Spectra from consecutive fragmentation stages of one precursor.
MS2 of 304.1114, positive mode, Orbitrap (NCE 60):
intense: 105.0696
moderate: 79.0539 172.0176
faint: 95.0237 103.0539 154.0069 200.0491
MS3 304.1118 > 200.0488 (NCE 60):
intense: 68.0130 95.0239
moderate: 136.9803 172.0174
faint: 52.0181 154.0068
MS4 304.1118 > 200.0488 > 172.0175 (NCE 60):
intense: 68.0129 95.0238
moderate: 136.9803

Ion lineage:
C15H18N3O2S+ -(C8H8)-> C7H10N3O2S+ -(C2H4)-> C5H6N3O2S+
By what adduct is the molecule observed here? [M+H]+
What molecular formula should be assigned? C15H17N3O2S
Putative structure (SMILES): Cc1ccc(CSc2ncc(C(=O)OCC)c(N)n2)cc1
